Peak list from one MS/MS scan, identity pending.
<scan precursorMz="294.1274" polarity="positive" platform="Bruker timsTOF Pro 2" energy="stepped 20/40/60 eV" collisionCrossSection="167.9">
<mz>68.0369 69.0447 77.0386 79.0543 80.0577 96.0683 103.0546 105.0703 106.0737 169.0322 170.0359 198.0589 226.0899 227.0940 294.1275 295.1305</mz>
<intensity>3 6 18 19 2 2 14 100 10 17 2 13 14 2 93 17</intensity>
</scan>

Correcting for [M+H]+, the parent compound comes out at 294.1274 - 1.0073 = 293.1201 Da.
We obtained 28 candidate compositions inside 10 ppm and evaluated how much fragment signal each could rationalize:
C12H13F2N7 +0.3 ppm, 87%
C14H19N3O2S +1.1 ppm, 91%
C11H20FN3O3S -2.8 ppm, 86%
Best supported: C14H19N3O2S, mass error +1.1 ppm, RDBE 7.
Main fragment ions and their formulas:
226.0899 C11H16NO2S+, loss of C3H4N2
198.0589 C9H12NO2S+, loss of C5H8N2
169.0322 C8H9O2S+, loss of C6H11N3
105.0703 C8H9+, loss of C6H11N3O2S
103.0546 C8H7+, loss of C6H13N3O2S
77.0386 C6H5+, loss of C8H15N3O2S; phenyl
69.0447 C3H5N2+, loss of C11H15NO2S
68.0369 C3H4N2+, loss of C11H16NO2S
So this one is N-[3-(1H-imidazol-1-yl)propyl]-2,5-dimethylbenzene-1-sulfonamide, C14H19N3O2S, with SMILES Cc1ccc(C)c(S(=O)(=O)NCCCn2ccnc2)c1.
